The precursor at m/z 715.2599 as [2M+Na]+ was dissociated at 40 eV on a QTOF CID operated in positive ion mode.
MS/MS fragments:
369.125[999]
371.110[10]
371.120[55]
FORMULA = C18H22N2O3S
